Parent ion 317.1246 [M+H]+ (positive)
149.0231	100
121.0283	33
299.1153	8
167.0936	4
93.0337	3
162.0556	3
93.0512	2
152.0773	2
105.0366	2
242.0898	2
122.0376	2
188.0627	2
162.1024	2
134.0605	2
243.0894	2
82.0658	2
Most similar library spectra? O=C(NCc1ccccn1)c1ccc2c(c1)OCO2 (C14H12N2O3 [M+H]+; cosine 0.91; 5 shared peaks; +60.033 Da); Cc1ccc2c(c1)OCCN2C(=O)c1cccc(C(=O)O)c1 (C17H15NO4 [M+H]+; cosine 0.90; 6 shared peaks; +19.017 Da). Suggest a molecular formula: C15H16N4O4. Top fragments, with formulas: 299.1153 C15H15N4O3+; 167.0936 C7H11N4O+; 149.0231 C8H5O3+; 121.0283 C7H5O2+. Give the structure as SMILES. O=C(O)c1ccc(C(=O)N2CCCCC2c2nc(=O)[nH][nH]2)cc1. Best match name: 4-[2-(5-oxo-2,5-dihydro-1H-1,2,4-triazol-3-yl)piperidine-1-carbonyl]benzoic acid. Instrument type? Bruker timsTOF Pro 2. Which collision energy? 40 eV. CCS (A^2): 173.7.
